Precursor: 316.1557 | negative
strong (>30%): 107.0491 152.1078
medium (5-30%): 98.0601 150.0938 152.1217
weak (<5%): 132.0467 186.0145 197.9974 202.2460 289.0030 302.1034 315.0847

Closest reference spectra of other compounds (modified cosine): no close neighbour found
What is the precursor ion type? [M-H]-
Which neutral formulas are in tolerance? C18H23NO4 (+0.8 ppm), C13H26F3NO2S (-2.1 ppm), C11H20F5N5 (-2.9 ppm); 27 CHNOPSFCl formulas within 10 ppm
Elemental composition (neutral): C18H23NO4
RDBE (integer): 8
Compound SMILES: CN(Cc1ccc(OCC(=O)O)cc1)C(=O)C1CCC=CCC1
Which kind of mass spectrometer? Bruker timsTOF Pro 2
CE: 60 eV
CCS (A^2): 187.9
